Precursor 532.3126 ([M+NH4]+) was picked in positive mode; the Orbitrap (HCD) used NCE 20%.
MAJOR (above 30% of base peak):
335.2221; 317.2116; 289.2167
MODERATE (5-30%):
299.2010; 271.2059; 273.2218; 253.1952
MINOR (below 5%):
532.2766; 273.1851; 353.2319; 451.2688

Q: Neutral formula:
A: C26H42O10
Q: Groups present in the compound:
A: carboxylic acid; alcohol; glycoside; epoxide
Q: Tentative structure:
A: CC1(CCOC2OC(CO)C(O)C(O)C2O)CCC23OC2(C1)C(O)CC1C(C)(C(=O)O)CCCC13C
